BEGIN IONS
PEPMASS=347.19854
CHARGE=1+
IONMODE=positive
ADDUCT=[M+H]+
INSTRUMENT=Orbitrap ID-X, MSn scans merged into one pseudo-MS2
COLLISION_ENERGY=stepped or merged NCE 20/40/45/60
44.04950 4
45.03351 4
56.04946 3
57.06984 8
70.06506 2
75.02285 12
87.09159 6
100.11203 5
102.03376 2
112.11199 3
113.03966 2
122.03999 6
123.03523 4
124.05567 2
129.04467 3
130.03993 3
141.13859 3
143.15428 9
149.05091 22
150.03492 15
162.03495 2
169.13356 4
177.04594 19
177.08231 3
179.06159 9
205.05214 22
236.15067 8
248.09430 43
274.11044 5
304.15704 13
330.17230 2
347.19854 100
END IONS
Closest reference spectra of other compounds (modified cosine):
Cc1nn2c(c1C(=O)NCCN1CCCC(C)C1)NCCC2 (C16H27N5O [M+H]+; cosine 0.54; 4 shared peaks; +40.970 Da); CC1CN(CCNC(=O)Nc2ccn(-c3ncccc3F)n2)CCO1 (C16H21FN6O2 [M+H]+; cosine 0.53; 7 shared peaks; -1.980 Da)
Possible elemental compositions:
C17H31FN2S2 (0.0 ppm), C17H23FN6O (-1.4 ppm), C11H28ClFN6O3 (+5.0 ppm); 19 CHNOPSFCl formulas within 5 ppm
Formula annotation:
C17H23FN6O
Fragment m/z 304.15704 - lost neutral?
C2H5N
How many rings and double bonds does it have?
9
Structure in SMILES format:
CC(C)CN1CCN(C(=O)c2n[nH]nc2Nc2ccccc2F)CC1
Name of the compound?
{5-[(2-fluorophenyl)amino]-1H-1,2,3-triazol-4-yl}[4-(2-methylpropyl)piperazin-1-yl]methanone
